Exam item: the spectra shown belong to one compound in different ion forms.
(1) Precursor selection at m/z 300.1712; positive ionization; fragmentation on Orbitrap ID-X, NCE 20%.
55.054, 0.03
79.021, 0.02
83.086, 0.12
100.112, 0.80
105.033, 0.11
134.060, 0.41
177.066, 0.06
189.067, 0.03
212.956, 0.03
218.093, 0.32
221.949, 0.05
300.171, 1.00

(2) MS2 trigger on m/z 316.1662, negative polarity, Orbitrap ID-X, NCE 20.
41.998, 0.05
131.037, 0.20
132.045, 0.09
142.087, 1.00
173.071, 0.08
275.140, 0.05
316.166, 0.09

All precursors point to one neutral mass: 317.1745 from 300.1712 as [M+H-H2O]+; 317.1735 from 316.1662 as [M-H]-.
FORMULA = C17H23N3O3
FRAGMENTS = from the [M-H]- precursor, 173.071 C10H9N2O-; 142.087 C7H12NO2-; 41.998 CNO-
SMILES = Cc1noc(-c2ccccc2)c1NC(=O)NC(C)(C)C(C)(C)O
